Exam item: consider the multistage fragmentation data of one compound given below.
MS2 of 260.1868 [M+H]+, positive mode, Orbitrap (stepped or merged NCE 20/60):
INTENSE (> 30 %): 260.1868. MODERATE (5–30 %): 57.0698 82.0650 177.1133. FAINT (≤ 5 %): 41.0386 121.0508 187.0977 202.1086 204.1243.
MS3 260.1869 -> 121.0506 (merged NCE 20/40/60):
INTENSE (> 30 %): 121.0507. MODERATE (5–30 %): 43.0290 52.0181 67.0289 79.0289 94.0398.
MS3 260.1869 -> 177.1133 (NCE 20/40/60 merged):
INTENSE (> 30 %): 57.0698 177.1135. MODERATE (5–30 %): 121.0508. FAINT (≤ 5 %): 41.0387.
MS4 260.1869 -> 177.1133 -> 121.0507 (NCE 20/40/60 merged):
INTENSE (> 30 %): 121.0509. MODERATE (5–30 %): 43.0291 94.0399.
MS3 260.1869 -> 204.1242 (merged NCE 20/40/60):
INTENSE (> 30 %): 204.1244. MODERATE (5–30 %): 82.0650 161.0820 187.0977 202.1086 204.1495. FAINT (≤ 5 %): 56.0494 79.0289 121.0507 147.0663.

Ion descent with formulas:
C14H22N5+ -(C9H17N)-> C5H5N4+
C14H22N5+ -(C5H9N)-> C9H13N4+ -(C4H8)-> C5H5N4+
C14H22N5+ -(C4H8)-> C10H14N5+
Formula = C14H21N5
Smiles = CC(C)(C)c1ccc2nnc(C3CCNCC3)n2n1
